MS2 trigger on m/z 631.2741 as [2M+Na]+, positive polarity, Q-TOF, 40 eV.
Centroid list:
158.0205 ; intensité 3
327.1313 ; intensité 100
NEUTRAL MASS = 304.1423
FORMULA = C16H20N2O4
SMILES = O=C(O)C1CC2CCCCC2N1C(=O)Cn1ccccc1=O
